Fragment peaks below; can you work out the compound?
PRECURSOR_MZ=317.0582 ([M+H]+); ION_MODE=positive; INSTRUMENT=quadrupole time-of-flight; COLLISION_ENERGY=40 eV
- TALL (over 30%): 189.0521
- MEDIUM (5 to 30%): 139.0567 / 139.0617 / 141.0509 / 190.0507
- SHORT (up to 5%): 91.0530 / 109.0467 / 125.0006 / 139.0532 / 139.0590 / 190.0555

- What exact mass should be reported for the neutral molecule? 316.0493
- Which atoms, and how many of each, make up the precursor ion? C13H12F3N2O2S+
- Give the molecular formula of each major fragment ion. 189.0521 C9H8F3O+; 141.0509 C8H7F2+
- What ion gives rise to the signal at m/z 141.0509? C8H7F2+
- From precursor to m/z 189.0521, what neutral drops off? C4H4N2OS
- Top-ranked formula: C13H11F3N2O2S
- RDBE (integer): 8
- Detected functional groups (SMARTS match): amide, methoxy, benzene ring, thiazole, trifluoromethyl
- SMILES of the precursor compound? COc1ccc(C(NC(=O)c2cscn2)C(F)(F)F)cc1
